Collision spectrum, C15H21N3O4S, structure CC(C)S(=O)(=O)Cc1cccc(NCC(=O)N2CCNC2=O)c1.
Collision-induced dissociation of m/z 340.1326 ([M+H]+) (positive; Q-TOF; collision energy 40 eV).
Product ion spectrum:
MZ	87.055	90.046	91.054	99.055	118.065	119.073	120.081	127.051	146.060	204.114	226.090	232.109
Abundance	0.14	0.03	0.14	0.03	0.63	1.00	0.31	0.19	0.24	0.04	0.07	0.08
CCS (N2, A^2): 171.6
